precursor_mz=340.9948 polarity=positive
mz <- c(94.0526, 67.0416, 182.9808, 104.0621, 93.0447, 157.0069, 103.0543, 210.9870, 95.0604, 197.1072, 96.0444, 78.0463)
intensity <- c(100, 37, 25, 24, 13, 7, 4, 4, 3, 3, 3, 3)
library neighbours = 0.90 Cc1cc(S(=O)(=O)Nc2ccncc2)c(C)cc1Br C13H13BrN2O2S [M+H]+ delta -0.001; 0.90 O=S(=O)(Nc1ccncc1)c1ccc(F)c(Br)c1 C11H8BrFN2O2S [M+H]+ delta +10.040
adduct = [M+H]+
formula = C13H13BrN2O2S
fragments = 182.9808 C8H8Br+; 157.0069 C5H5N2O2S+; 104.0621 C8H8+; 103.0543 C8H7+; 95.0604 C5H7N2+; 94.0526 C5H6N2+; 93.0447 C5H5N2+
smiles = c1cc(NS(=O)(=O)c2cc(C)c(C)cc2Br)ccn1
instrument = Orbitrap ID-X
collision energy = NCE 60
